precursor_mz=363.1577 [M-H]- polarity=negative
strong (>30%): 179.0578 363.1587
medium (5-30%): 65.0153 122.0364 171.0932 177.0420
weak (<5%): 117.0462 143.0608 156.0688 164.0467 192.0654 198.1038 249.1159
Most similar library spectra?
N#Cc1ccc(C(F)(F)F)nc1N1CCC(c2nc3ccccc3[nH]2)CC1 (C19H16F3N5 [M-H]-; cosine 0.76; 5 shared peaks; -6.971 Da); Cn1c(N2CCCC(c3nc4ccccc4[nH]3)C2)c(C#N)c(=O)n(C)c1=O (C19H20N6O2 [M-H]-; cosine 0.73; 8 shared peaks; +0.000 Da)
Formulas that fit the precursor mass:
C11H22ClFN10O (-0.2 ppm), C19H20N6O2 (+0.6 ppm), C13H26Cl2N8 (-2.1 ppm), C10H23F3N6O5 (-8.9 ppm); 75 CHNOPSFCl formulas within 10 ppm
Elemental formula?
C19H20N6O2
Elemental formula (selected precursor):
C19H19N6O2-
Annotated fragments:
179.0578 C7H7N4O2-; 177.0420 C7H5N4O2-; 171.0932 C11H11N2-; 164.0467 C7H6N3O2-; 122.0364 C5H4N3O-
Structure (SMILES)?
n1(C)c(N2CCC(c3nc4ccccc4[nH]3)CC2)c(C#N)c(=O)n(C)c1=O
Instrument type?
Bruker timsTOF Pro 2
Which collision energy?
20/40/60 eV combined
CCS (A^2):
190.4
